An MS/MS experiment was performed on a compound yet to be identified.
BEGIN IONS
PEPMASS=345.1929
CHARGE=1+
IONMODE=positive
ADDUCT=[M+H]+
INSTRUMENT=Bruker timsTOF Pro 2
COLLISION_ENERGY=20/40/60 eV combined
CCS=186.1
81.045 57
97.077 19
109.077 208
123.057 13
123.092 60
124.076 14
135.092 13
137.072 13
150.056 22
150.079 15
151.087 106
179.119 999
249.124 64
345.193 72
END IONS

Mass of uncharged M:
344.1848
Which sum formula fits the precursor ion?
C18H25N4O3+
Give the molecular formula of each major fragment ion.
249.124 C13H17N2O3+; 179.119 C10H15N2O+; 151.087 C8H11N2O+; 123.092 C7H11N2+; 109.077 C6H9N2+; 81.045 C4H5N2+
What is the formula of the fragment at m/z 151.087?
C8H11N2O+
Loss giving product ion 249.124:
C5H8N2
Formula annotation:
C18H24N4O3
Compute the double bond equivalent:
9
Which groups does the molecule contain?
amide; pyrazole
Annotated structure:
CCn1cc(C2OCCCC2NC(=O)c2noc3c2CCCC3)cn1
